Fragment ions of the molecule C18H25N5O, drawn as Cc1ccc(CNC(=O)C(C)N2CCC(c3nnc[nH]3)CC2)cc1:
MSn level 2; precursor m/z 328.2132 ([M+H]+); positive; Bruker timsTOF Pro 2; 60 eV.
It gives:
Moderate, 5-30%: [105.070 [C8H9+] 108.056 [C5H6N3+] 109.076 [C6H9N2+] 151.123 [C9H15N2+]]
Major, >30%: [110.097 [C7H12N+] 122.072 [C6H8N3+] 136.087 [C7H10N3+] 179.130 [C9H15N4+]]
CCS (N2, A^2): 187.1
